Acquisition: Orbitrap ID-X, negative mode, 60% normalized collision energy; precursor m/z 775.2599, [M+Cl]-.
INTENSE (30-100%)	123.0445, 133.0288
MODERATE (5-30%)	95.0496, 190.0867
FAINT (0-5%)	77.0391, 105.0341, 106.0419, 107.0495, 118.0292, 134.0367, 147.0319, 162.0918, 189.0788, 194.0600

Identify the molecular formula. C37H48N4O8S2
Key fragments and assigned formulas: 190.0867 C11H12NO2-, 162.0918 C10H12NO-, 118.0292 C7H4NO-, 95.0496 C6H7O-
Which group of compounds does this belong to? Carboxylic acids and derivatives / Amino acids, peptides, and analogues
Proper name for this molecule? Odevixibat
Suggested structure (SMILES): CCCCC1(CCCC)CN(c2ccccc2)c2cc(SC)c(OCC(=O)NC(C(=O)NC(CC)C(=O)O)c3ccc(O)cc3)cc2S(=O)(=O)N1
